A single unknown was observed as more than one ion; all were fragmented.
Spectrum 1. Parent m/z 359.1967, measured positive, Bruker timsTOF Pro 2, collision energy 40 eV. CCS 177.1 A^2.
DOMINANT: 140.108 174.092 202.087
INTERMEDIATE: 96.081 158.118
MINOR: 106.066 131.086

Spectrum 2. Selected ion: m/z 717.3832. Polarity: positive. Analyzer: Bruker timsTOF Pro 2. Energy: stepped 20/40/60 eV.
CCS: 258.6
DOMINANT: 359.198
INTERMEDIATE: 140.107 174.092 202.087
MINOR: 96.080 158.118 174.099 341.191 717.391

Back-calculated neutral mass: 358.1894 from 359.1967 as [M+H]+; 358.1880 from 717.3832 as [2M+H]+.
Question: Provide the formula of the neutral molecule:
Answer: C20H26N2O4
Question: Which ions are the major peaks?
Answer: from the [2M+H]+ precursor, 359.198 C20H27N2O4+; 202.087 C12H12NO2+; 174.092 C11H12NO+; 158.118 C8H16NO2+; 140.107 C8H14NO+
Question: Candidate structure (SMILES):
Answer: O=C(O)CCC1CCCN(C(=O)Cc2ccc(N3CCCC3=O)cc2)C1
